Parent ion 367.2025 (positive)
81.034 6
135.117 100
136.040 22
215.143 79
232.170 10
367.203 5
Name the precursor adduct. [M+H]+
Neutral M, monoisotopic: 366.1943
Top-ranked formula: C22H26N2O3
Q: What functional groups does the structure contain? amide, pyridine, furan
Resolved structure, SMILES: O=C(Cn1ccccc1=O)N(Cc1ccco1)C12CC3CC(CC(C3)C1)C2
Instrument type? Bruker timsTOF Pro 2
Collision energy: 20 eV
CCS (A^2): 185.5
